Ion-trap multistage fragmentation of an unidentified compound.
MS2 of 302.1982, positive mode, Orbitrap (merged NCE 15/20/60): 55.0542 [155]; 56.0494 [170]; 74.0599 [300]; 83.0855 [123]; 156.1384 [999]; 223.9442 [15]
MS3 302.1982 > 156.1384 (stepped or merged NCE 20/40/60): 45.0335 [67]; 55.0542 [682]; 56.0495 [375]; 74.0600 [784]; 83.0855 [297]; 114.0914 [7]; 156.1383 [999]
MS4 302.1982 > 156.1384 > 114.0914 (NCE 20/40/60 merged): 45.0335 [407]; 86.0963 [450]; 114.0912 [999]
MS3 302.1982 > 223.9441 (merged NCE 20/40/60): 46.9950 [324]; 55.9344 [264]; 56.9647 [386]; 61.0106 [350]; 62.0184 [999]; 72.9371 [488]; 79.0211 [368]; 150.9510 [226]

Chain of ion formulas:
C16H24N5O+ -(C7H6N4)-> C9H18NO+ -(C3H6)-> C6H12NO+
1. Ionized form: [M+H]+
2. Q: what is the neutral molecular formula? C16H23N5O
3. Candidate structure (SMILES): OCCN(Cc1nnnn1-c1ccccc1)C1CCCCC1
4. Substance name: 2-{cyclohexyl[(1-phenyl-1H-1,2,3,4-tetrazol-5-yl)methyl]amino}ethan-1-ol
